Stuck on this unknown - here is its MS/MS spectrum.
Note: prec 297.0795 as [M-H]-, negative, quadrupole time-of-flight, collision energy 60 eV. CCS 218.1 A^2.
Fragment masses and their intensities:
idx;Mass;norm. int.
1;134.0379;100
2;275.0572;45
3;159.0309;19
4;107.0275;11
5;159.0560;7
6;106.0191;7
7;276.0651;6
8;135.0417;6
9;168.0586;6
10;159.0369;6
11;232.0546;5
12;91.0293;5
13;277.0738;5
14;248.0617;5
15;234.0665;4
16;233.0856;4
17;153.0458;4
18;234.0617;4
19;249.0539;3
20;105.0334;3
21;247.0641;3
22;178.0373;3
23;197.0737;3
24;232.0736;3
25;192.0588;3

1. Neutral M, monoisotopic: 298.0866
2. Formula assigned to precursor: C15H10FN4O2-
3. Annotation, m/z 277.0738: C15H9N4O2-
4. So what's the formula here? C15H11FN4O2
5. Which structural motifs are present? amide; phenol; benzene ring; pyridine; imidazole; aryl fluoride
6. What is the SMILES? O=C(c1ccnc2[nH]c(O)nc12)N1CCc2cccc(F)c21
